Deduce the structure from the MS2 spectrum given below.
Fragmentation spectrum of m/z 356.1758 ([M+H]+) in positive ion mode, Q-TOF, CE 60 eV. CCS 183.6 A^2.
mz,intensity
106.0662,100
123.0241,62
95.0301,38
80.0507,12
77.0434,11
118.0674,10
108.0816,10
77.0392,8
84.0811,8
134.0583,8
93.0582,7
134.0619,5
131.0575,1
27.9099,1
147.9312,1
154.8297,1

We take [M+H]+, so the intact neutral weighs 356.1758 - 1.0073 = 355.1685 Da.
formula_candidates=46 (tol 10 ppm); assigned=C20H22FN3O2; error=-3.0 ppm; rdbe=11
Fragment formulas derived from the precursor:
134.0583 C8H8NO+, loss of C12H15FN2O
95.0301 C6H4F+, loss of C14H19N3O2
84.0811 C5H10N+, loss of C15H13FN2O2
All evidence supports C20H22FN3O2 with the connectivity Cc1cncc(C(=O)N2CCCN(C(=O)Cc3cccc(F)c3)CC2)c1.
